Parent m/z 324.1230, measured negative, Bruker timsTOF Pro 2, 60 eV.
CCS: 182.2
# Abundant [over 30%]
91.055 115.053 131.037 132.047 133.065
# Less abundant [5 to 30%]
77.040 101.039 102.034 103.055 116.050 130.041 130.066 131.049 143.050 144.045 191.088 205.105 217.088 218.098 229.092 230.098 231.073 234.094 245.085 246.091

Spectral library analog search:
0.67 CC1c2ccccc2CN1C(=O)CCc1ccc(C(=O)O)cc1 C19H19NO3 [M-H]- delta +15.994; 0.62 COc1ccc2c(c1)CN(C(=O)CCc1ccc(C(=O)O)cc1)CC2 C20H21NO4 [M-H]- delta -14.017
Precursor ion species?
[M-H]-
Determine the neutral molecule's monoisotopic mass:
325.1314
Formulas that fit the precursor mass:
C9H17F2N7O4 (-2.3 ppm), C11H20F5NO4 (-3.0 ppm), C19H19NO4 (-3.5 ppm); 44 CHNOPSFCl formulas within 10 ppm
Which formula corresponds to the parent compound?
C19H19NO4
Note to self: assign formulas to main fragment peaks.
133.065 C9H9O-, 132.047 C8H6NO-, 91.055 C7H7-
Deduced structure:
COCc1ccccc1C(=O)N1CCc2c(cccc2C(=O)O)C1
